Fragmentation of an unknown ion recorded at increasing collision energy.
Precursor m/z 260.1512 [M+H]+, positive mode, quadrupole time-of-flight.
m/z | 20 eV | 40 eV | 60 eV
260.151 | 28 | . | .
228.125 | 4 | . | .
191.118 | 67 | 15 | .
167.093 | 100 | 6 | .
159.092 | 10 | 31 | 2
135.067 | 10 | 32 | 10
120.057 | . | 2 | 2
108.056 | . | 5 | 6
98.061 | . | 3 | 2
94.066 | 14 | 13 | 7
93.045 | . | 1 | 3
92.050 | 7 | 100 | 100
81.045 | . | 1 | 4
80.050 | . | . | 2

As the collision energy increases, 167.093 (C7H11N4O+) gives way to 92.050 (C6H6N+) as the dominant ion.
1. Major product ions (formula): 191.118 C11H15N2O+, 167.093 C7H11N4O+, 159.092 C10H11N2+, 135.067 C6H7N4+, 94.066 C6H8N+, 92.050 C6H6N+
2. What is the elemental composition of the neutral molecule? C13H17N5O
3. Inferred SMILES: COC1CC(c2ncn[nH]2)N(Cc2cccnc2)C1
